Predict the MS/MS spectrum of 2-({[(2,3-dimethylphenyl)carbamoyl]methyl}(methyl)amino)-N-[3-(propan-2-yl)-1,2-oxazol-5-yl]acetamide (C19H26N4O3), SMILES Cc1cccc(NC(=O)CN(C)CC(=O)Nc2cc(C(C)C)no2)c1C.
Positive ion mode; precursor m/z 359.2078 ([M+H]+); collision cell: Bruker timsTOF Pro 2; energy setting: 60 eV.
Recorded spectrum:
high [over 30%]: 134.097 | mid [5 to 30%]: 105.070, 68.013 | low [up to 5%]: 107.086, 119.073, 147.068, 79.054, 91.054, 125.035, 84.044
CCS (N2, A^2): 196.7
